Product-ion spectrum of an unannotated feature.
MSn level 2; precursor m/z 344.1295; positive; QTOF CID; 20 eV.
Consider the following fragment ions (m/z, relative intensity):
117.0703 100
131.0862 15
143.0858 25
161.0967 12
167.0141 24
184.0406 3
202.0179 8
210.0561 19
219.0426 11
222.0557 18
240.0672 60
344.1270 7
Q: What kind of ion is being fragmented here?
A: [M+H]+
Q: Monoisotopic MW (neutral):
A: 343.1220
Q: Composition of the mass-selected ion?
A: C19H19FNO4+
Q: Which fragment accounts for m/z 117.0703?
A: C9H9+
Q: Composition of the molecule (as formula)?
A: C19H18FNO4
Q: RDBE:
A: 11
Q: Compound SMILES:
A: O=C(O)c1ccc(C(=O)NC2CCOC(c3ccccc3)C2)c(F)c1
Q: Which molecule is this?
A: 3-fluoro-4-[(2-phenyloxan-4-yl)carbamoyl]benzoic acid
